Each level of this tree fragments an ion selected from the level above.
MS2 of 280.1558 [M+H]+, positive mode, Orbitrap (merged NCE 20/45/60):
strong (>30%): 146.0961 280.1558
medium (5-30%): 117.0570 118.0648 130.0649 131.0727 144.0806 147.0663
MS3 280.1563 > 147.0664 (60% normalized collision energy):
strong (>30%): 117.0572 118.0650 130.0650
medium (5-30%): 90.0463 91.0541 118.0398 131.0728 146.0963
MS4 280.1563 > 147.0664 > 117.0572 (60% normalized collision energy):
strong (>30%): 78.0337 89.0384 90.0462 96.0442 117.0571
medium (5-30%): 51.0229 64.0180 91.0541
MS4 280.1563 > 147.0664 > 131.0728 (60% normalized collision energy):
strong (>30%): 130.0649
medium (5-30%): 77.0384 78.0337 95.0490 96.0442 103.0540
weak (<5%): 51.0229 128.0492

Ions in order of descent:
C16H18N5+ -(C9H11N)-> C7H7N4+
What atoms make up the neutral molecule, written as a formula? C16H17N5. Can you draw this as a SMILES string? c1ccc(C2CCN(c3ncnc4[nH]ccc34)CC2)nc1.
